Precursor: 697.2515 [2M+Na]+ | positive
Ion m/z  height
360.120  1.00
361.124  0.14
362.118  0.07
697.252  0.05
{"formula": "C15H20ClN5O2", "instrument": "Bruker timsTOF Pro 2", "collision_energy": "20 eV", "ccs": "249.1"}
